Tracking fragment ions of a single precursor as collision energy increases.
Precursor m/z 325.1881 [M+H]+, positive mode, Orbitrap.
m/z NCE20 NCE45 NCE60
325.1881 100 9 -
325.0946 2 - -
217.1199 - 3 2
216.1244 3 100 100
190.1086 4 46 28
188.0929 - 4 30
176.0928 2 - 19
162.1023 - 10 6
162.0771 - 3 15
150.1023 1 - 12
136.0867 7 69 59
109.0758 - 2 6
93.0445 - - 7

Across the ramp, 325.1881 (C16H21N8+) is the base peak at the low end and 216.1244 (C11H14N5+) at the high end.
Give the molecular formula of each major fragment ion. 216.1244 C11H14N5+, 190.1086 C9H12N5+, 188.0929 C9H10N5+, 176.0928 C8H10N5+, 162.0771 C7H8N5+, 150.1023 C8H12N3+, 136.0867 C7H10N3+. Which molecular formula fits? C16H20N8. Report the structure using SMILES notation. CCn1cnc2c(N3CCN(c4ccnc(C)n4)CC3)ncnc21. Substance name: 9-ethyl-6-[4-(2-methylpyrimidin-4-yl)piperazin-1-yl]-9H-purine.
